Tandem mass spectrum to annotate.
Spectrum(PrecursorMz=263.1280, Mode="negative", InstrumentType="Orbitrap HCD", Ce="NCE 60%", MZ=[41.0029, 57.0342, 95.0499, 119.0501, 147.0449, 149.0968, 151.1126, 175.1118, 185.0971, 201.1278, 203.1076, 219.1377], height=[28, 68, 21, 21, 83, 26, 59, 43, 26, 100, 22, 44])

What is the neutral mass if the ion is [M-H]-? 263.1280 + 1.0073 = 264.1353 Da.
Candidates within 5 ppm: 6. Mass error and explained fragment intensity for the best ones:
C10H21ClN4O2 -0.1 ppm, 49%
C9H21N4O3P +0.6 ppm, 81%
C8H17FN6O3 +2.5 ppm, 78%
C13H22F2OS -2.5 ppm, 37%
C15H20O4 -3.3 ppm, 100%
Best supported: C15H20O4, mass error -3.3 ppm, RDBE 6.
Consistent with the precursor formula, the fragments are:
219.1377 C14H19O2-, loss of carbon dioxide (CO2)
203.1076 C13H15O2-, loss of C2H4O2
201.1278 C14H17O-, loss of CH2O3
185.0971 C13H13O-, loss of C2H6O3
175.1118 C12H15O-, loss of C3H4O3
Assign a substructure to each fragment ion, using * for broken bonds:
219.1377 *C(C)=C1CC2OC2(C)CCC2OC2(C)CC1*
Correct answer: CC1=C2CC3OC3(C)CCC3OC3(C)CC2OC1=O with formula C15H20O4
Reported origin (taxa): Vepris unifoliolata, Smyrnium olusatrum
